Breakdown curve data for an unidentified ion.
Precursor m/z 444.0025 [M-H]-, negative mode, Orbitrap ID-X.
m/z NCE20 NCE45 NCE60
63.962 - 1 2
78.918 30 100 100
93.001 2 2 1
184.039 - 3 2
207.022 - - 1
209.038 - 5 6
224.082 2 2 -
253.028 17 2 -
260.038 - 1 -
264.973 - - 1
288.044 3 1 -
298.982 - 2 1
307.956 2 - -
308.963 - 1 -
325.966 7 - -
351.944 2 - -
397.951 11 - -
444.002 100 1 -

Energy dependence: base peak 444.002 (C19H15BrN3O3S-) at low CE -> 78.918 (Br-) at high CE.
Formula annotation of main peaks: 78.918 Br-. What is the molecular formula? C19H16BrN3O3S. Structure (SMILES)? CCS(=O)(=O)c1ccc(-c2ccc(NC(=O)c3ccccc3Br)cc2)nn1.
